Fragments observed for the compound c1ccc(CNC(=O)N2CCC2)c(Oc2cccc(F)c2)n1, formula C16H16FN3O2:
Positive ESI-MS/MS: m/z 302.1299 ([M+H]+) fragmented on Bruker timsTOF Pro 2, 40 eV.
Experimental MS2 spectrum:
mz: 147.061, 154.066, 174.072, 182.061, 184.056, 190.067, 201.059, 202.067
relative abundance: 0.18, 0.13, 0.47, 0.07, 0.07, 0.07, 0.12, 1.00
annotation: -, -, C11H9FN+, -, C12H7FN+, C11H9FNO+, C12H8FNO+, C12H9FNO+
CCS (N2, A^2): 169.7
